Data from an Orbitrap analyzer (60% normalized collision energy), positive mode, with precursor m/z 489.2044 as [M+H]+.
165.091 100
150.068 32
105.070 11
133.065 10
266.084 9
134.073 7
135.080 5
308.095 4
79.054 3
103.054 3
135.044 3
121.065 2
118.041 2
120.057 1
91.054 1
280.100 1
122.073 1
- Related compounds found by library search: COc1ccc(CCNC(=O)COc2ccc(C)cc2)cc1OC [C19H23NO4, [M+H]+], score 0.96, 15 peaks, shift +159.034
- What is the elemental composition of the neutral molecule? C26H25FN6O3
- What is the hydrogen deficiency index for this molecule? 17
- Resolved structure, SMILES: O=C(CCc1nnc2c3cc(-c4ccc(F)cc4)nn3ccn12)NC(C)c1ccc(OC)c(OC)c1
